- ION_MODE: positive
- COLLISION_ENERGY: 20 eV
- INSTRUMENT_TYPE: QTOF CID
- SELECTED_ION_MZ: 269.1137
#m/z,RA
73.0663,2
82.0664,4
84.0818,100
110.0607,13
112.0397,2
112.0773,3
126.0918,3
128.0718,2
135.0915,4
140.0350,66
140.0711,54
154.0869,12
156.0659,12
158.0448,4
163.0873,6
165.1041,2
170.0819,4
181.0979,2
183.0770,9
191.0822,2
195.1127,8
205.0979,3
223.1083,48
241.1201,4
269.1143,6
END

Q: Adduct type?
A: [M+H]+
Q: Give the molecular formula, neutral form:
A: C12H16N2O5
Q: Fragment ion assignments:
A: 223.1083 C11H15N2O3+, 140.0711 C7H10NO2+, 140.0350 C6H6NO3+, 110.0607 C6H8NO+, 84.0818 C5H10N+
Q: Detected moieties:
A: carboxylic acid, amide, methoxy
Q: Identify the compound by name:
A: 2-{N-cyclopropyl-1-[5-(methoxymethyl)-1,2-oxazol-3-yl]formamido}propanoic acid
Q: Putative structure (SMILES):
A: COCc1cc(C(=O)N(C2CC2)C(C)C(=O)O)no1
